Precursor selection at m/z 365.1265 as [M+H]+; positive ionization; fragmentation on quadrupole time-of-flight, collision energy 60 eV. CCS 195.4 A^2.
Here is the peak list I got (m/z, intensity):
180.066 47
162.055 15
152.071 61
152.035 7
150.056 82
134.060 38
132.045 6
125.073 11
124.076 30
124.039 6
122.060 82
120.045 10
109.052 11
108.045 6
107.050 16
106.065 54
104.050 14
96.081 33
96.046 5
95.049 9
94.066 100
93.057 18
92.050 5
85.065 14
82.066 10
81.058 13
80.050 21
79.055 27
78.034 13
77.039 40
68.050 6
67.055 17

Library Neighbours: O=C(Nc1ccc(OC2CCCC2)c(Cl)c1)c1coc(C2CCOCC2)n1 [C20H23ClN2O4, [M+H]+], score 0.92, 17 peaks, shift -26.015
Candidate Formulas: C18H21ClN2O4 (+0.7 ppm), C12H13F5N8 (+2.4 ppm), C10H22F2N4O6S (-9.9 ppm); 116 CHNOPSFCl formulas within 10 ppm
Formula: C18H21ClN2O4
Fragments: 152.071 C8H10NO2+; 150.056 C8H8NO2+; 122.060 C7H8NO+; 106.065 C7H8N+; 94.066 C6H8N+
Groups: amide; benzene ring; aryl chloride
Smiles: CC(CNC(=O)c1coc(C2CCOCC2)n1)Oc1ccc(Cl)cc1
Name: N-[2-(4-chlorophenoxy)propyl]-2-(oxan-4-yl)-1,3-oxazole-4-carboxamide
